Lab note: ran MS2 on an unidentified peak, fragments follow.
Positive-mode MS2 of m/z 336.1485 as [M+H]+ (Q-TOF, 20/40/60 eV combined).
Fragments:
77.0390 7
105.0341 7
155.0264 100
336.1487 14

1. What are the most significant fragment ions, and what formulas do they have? 155.0264 C8H8ClO+; 105.0341 C7H5O+; 77.0390 C6H5+
2. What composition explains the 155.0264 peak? C8H8ClO+
3. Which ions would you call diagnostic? 77.0390 = phenyl
4. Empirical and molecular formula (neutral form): C17H22ClN3O2
5. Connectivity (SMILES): C(c1ccc(OC)c(Cl)c1)N1CCCC(c2nnc(C)o2)C1C
